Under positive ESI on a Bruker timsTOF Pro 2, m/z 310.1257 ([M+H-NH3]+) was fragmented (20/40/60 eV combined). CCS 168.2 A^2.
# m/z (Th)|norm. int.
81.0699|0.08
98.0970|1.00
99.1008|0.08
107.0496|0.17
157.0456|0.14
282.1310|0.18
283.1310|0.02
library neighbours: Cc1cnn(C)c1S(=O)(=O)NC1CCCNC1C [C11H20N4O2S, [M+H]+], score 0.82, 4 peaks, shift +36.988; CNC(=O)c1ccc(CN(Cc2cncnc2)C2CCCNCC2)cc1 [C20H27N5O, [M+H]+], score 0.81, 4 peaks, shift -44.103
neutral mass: 326.1442
candidate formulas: C18H24ClFO2 (+0.3 ppm), C16H20F2N2O3 (+2.4 ppm), C21H23ClO (+3.8 ppm), C13H27ClN2O3S (+5.8 ppm), C12H27N2O4PS (+6.3 ppm); 43 CHNOPSFCl formulas within 10 ppm
formula: C16H20F2N2O3
diagnostic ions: 107.0496 = hydroxybenzyl
smiles: O=C(Cc1ccc(OC(F)F)cc1)NC1(C(N)=O)CCCCC1
name: 1-{2-[4-(difluoromethoxy)phenyl]acetamido}cyclohexane-1-carboxamide
